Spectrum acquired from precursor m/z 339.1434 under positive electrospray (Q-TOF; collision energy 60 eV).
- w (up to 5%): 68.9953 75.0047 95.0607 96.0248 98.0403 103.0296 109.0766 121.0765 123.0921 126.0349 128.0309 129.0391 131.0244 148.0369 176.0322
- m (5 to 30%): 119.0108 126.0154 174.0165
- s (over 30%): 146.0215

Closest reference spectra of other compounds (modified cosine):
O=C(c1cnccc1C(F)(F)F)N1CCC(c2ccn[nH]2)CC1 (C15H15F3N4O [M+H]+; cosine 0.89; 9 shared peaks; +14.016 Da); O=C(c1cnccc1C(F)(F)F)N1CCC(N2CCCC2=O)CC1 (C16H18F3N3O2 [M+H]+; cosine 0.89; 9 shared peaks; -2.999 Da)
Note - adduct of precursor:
[M+H]+
Which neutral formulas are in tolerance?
C16H17F3N4O (+2.0 ppm), C13H24ClFN4OS (+5.3 ppm), C13H23F5O2S (+6.6 ppm), C11H18N10OS (-7.3 ppm), C15H19FN4O4 (-8.6 ppm); 57 CHNOPSFCl formulas within 10 ppm
Empirical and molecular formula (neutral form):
C16H17F3N4O
Q: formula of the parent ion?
C16H18F3N4O+
SMILES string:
Cn1nccc1C1CCN(C(=O)c2cnccc2C(F)(F)F)CC1
